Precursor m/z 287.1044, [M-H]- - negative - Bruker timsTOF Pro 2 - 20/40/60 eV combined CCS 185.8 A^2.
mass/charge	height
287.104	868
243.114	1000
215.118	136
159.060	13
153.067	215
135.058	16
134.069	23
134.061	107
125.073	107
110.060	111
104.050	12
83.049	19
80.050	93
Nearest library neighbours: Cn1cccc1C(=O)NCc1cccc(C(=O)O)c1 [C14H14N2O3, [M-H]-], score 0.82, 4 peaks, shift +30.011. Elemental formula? C15H16N2O4. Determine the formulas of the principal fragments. 243.114 C14H15N2O2-, 215.118 C13H15N2O-, 153.067 C7H9N2O2-, 134.061 C8H8NO-, 125.073 C6H9N2O-, 110.060 C6H8NO-, 80.050 C5H6N-. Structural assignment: CC(C)c1ocnc1C(=O)NCc1ccc(C(=O)O)cc1.
